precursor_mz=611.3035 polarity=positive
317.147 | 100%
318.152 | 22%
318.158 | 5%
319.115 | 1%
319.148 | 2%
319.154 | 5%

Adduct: [2M+Na]+
Formula: C15H22N2O4
Fragments: 317.147 C15H22N2NaO4+
Instrument: Bruker timsTOF Pro 2
Collision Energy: 40 eV
Ccs: 236.8
